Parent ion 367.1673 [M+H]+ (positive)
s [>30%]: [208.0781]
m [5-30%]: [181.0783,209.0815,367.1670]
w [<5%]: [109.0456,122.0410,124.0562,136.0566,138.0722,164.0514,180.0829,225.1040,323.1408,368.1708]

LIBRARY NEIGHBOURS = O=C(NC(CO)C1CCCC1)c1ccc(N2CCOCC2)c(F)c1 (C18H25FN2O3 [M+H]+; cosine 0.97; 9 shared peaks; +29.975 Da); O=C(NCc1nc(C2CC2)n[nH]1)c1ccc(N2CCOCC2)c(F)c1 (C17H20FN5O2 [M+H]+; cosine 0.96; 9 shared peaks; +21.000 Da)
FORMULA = C18H23FN2O5
DIAGNOSTIC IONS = 109.0456 = fluorobenzyl
GROUPS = carboxylic acid, amide, aniline nitrogen, benzene ring, morpholine, aryl fluoride
SMILES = O=C(O)CC1(NC(=O)c2ccc(N3CCOCC3)c(F)c2)CCOCC1
INSTRUMENT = Bruker timsTOF Pro 2
COLLISION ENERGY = 20/40/60 eV combined
CCS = 189.6
